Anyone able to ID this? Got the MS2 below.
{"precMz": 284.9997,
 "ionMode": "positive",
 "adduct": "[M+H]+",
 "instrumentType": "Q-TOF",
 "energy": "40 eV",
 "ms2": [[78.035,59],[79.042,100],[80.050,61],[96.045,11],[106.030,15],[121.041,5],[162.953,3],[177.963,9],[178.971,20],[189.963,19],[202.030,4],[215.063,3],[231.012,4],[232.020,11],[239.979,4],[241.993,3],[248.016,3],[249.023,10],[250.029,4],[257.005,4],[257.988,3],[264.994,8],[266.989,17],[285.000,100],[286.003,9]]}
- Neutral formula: C12H7Cl2FN2O
- Please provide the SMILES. O=C(Nc1cc(Cl)c(Cl)cc1F)c1cccnc1
